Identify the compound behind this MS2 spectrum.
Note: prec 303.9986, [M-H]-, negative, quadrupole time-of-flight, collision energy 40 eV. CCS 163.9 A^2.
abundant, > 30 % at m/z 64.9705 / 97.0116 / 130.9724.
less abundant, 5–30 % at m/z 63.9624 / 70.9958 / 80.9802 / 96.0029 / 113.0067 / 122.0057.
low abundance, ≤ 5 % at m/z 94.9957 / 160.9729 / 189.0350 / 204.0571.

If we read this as [M-H]-, the neutral should be 303.9986 + 1.0073 = 305.0059 Da.
Elemental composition C10H12ClN3O2S2 (-0.2 ppm, RDBE 6), picked from 64 formulas within 10 ppm.
Fragment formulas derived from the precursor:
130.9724 C5H4ClS-, loss of C5H7N3O2S
97.0116 C5H5S-, loss of C5H6ClN3O2S
96.0029 C5H4S-, loss of C5H7ClN3O2S
94.9957 C5H3S-, loss of C5H8ClN3O2S
80.9802 C4HS-, loss of C6H10ClN3O2S
64.9705 HO2S-, loss of C10H10ClN3S
63.9624 O2S-, loss of C10H11ClN3S
Substructures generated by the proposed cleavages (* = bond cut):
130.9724 *c1cc(C)c(Cl)s1
97.0116 *c1cc(C)c(*)s1
96.0029 *c1cc(C)c(*)s1
94.9957 *c1cc(C)c(*)s1
Final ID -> c1cnn(C)c1CNS(=O)(=O)c1cc(C)c(Cl)s1 | C10H12ClN3O2S2
